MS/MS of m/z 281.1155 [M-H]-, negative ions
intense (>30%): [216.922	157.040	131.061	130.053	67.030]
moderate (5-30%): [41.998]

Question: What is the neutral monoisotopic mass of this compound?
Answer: 282.1229
Question: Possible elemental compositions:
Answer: C14H14N6O (-0.5 ppm), C14H22N2S2 (+1.2 ppm), C12H23ClO5 (-2.2 ppm), C11H23FN2OS2 (-2.9 ppm), C12H24FO2PS (+3.2 ppm); 13 CHNOPSFCl formulas within 5 ppm
Question: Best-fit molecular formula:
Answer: C14H14N6O
Question: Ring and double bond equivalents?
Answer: 11
Question: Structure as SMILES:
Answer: CCn1cc(C(=O)Nc2ccc(-n3ccnn3)cc2)cn1
Question: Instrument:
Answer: Orbitrap ID-X
Question: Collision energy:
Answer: NCE 60
